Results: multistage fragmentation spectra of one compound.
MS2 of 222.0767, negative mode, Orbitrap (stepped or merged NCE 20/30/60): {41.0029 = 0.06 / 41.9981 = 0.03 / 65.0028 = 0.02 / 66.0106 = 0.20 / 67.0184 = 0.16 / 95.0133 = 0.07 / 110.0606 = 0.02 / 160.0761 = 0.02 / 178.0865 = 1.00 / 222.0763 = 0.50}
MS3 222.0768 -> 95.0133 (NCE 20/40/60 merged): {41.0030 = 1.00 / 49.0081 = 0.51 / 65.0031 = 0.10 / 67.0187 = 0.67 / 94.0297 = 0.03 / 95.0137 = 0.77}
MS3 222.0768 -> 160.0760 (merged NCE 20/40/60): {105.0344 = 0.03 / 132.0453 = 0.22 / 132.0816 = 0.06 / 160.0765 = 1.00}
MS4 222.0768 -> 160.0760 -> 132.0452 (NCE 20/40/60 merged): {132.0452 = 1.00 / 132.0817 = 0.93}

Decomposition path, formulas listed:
C11H12NO4- -(C6H9NO2)-> C5H3O2-
C11H12NO4- -(CH2O3)-> C10H10NO- -(C2H4)-> C8H6NO-
Ionized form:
[M-H]-
Which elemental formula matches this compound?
C11H13NO4
Compound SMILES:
c1(C(=O)N2CCCCC2C(=O)O)ccco1
